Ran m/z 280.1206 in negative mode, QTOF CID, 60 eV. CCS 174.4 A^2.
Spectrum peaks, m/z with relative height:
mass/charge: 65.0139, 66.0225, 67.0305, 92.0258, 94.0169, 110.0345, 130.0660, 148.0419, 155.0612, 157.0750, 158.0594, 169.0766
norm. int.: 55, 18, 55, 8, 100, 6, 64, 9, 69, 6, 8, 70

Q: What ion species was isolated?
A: [M-H]-
Q: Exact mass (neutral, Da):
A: 281.1277
Q: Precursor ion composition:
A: C15H14N5O-
Q: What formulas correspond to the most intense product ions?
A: 169.0766 C11H9N2-; 157.0750 C10H9N2-; 155.0612 C10H7N2-; 110.0345 C4H4N3O-; 92.0258 C4H2N3-; 67.0305 C3H3N2-; 66.0225 C3H2N2-; 65.0139 C3HN2-
Q: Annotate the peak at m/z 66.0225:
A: C3H2N2-
Q: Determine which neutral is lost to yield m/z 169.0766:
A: C4H5N3O
Q: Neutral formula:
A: C15H15N5O
Q: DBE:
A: 11
Q: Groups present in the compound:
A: amide, benzene ring, pyrazole
Q: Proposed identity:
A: N-[1-(2,4-dimethylphenyl)-1H-pyrazol-4-yl]-1H-pyrazole-3-carboxamide
Q: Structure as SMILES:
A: Cc1ccc(-n2cc(NC(=O)c3cc[nH]n3)cn2)c(C)c1
